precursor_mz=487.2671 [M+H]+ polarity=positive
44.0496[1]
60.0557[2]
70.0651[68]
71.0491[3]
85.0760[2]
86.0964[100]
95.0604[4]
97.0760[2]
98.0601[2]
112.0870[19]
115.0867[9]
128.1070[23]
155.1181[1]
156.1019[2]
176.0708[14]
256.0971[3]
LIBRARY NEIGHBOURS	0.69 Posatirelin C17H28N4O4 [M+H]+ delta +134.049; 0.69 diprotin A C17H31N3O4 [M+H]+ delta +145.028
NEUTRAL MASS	486.2591
FORMULA	C24H34N6O5
FRAGMENTS	256.0971 C15H14NO3+, 176.0708 C10H10NO2+, 128.1070 C7H14NO+, 112.0870 C5H10N3+, 95.0604 C5H7N2+, 86.0964 C5H12N+, 70.0651 C4H8N+
DIAGNOSTIC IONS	86.0964 = leucine/isoleucine immonium
RDBE	11
SMILES	CC(=O)NC(CC(C)C)C(=O)NC(CCCN=C(N)N)C(=O)Nc1ccc2c(C)cc(=O)oc2c1
NAME	Ac-Leu-Arg-AMC
INSTRUMENT	Orbitrap ID-X
COLLISION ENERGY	60% (normalized)
